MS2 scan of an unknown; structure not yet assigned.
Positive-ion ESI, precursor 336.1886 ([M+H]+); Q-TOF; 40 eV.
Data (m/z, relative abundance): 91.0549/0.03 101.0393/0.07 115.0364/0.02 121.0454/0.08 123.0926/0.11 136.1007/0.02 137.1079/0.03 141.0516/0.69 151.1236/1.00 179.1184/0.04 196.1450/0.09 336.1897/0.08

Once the [M+H]+ adduct is accounted for, M = 336.1886 - 1.0073 = 335.1813 Da.
My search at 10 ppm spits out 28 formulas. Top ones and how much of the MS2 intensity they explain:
C18H23F2N3O +1.2 ppm, 100%
C13H21N9O2 -1.5 ppm, 96%
C11H20F3N9 +5.8 ppm, 95%
Fragment-based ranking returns C18H23F2N3O; error = +1.2 ppm, RDBE = 8.
The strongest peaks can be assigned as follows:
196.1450 C10H18N3O+, loss of C8H6F2
179.1184 C10H15N2O+, loss of C8H9F2N
141.0516 C8H7F2+, loss of C10H17N3O
137.1079 C8H13N2+, loss of C10H11F2NO
121.0454 C8H6F+, loss of C10H18FN3O
Substructure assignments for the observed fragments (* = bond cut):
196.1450 *NC(=O)Cc1c(CC)nn(C)c1CC
179.1184 *C(=O)Cc1c(CC)nn(C)c1CC
141.0516 *C(C)c1cccc(F)c1F
137.1079 *c1c(CC)nn(C)c1CC
This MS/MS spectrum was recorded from CCc1nn(C)c(CC)c1CC(=O)NC(C)c1cccc(F)c1F, which has the formula C18H23F2N3O.
